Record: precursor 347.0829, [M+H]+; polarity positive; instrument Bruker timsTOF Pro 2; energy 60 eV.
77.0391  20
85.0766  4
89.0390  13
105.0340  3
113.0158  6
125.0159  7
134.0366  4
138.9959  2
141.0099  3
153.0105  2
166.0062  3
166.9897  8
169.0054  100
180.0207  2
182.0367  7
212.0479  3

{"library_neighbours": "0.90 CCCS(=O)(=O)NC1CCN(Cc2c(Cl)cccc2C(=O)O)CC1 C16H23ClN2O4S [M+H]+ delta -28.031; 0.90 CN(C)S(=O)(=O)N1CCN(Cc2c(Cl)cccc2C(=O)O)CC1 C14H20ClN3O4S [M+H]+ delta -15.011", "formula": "C14H19ClN2O4S", "fragments": "212.0479 C10H11ClNO2+; 182.0367 C9H9ClNO+; 169.0054 C8H6ClO2+; 166.9897 C8H4ClO2+; 125.0159 C7H6Cl+; 113.0158 C6H6Cl+; 89.0390 C7H5+; 77.0391 C6H5+", "diagnostic_ions": "125.0159 = chlorobenzyl; 105.0340 = benzoyl; 77.0391 = phenyl", "rdbe": "6", "smiles": "Clc1cccc(C(=O)O)c1CN1CCN(S(C)(=O)=O)C(C)C1"}
